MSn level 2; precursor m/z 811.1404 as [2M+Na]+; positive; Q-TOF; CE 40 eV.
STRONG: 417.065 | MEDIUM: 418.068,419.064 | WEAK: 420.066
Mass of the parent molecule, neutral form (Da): 394.0754
Composition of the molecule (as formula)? C18H19ClN2O4S
